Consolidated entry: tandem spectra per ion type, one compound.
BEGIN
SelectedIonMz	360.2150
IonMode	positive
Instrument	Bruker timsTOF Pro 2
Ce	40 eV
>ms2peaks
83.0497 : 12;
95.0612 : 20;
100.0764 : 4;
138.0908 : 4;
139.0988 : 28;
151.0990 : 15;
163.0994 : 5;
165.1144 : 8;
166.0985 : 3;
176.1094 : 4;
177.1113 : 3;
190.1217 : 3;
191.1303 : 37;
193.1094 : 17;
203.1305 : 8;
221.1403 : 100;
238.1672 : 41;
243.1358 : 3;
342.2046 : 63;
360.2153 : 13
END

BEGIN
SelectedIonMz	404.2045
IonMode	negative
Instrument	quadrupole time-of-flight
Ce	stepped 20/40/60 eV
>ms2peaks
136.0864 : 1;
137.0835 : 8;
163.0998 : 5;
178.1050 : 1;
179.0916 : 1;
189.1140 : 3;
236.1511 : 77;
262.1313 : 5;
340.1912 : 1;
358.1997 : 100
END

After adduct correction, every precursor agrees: 359.2077 from 360.2150 as [M+H]+, 359.2063 from 404.2045 as [M+HCOO]-.
Question: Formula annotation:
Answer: C17H25N7O2
Question: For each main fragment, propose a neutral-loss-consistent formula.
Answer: from the [M+HCOO]- precursor, 358.1997 C17H24N7O2-, 262.1313 C12H16N5O2-, 236.1511 C11H18N5O-, 163.0998 C8H11N4-, 137.0835 C6H9N4-
Question: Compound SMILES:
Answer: CN(C)c1cc(NC2COCCC2NC(=O)Cc2cnn(C)c2)ncn1
